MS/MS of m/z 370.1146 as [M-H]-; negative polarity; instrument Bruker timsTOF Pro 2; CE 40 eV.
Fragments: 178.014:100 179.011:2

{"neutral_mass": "371.1216", "precursor_ion": "C18H17FN5OS-", "fragments": "178.014 C9H5FNS-", "formula": "C18H18FN5OS", "rdbe": "12", "groups": "amide, benzene ring, thiazole, aryl fluoride", "smiles": "CC(NC(=O)c1cnc(-c2ccccc2F)s1)c1nnc2n1CCCC2"}
